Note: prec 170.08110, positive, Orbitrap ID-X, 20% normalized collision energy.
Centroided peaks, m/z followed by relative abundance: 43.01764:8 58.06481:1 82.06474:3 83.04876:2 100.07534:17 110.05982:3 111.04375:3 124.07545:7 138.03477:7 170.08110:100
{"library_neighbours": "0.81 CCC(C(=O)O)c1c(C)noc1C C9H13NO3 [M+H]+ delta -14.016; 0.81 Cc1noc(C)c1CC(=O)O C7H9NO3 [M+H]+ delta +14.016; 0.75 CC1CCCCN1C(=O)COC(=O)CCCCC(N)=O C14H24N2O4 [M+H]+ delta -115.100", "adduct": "[M+H]+", "candidate_formulas": "C8H11NO3 (-0.4 ppm), C6H13F2NS (+0.9 ppm)", "formula": "C8H11NO3", "fragments": "124.07545 C7H10NO+, 43.01764 C2H3O+", "neutral_losses": "CH2O2 (formic acid (or H2O + CO)) to 124.07545", "smiles": "Cc1noc(C)c1C(C)C(=O)O"}
